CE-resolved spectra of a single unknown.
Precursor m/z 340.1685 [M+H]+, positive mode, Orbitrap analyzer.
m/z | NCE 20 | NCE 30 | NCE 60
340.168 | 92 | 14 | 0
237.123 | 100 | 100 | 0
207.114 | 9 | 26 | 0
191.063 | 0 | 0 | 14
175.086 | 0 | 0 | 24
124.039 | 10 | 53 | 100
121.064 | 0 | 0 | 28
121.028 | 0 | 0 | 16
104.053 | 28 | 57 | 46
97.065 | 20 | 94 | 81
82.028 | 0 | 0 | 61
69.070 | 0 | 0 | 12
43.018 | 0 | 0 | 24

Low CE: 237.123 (C12H17N2O3+) most intense. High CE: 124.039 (C6H6NO2+) most intense.
{"fragments": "237.123 C12H17N2O3+; 207.114 C11H15N2O2+; 175.086 C10H11N2O+; 124.039 C6H6NO2+; 121.064 C8H9O+; 121.028 C7H5O2+; 104.053 C4H10NS+; 97.065 C6H9O+", "formula": "C16H25N3O3S", "smiles": "Cc1noc(C)c1C(=O)NCC1(N2CCSCC2)CCOCC1"}
